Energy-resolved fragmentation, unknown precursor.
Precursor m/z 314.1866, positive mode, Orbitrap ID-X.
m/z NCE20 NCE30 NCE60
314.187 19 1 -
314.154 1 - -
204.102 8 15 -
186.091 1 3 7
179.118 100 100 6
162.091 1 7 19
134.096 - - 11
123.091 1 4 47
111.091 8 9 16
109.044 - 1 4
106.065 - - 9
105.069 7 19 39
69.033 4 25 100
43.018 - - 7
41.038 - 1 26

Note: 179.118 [C10H15N2O+] is the top peak at low CE, replaced by 69.033 [C4H5O+] once the energy is high.
Which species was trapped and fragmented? [M+H]+
Label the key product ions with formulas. 204.102 C12H14NO2+, 179.118 C10H15N2O+, 162.091 C10H12NO+, 134.096 C9H12N+, 123.091 C7H11N2+, 111.091 C6H11N2+, 69.033 C4H5O+, 41.038 C3H5+
Which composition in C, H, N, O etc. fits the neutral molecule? C18H23N3O2
Give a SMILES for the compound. CC(=O)c1ccc(NC(=O)C(C)Cn2nc(C)c(C)c2C)cc1
What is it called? N-(4-acetylphenyl)-2-methyl-3-(3,4,5-trimethyl-1H-pyrazol-1-yl)propanamide
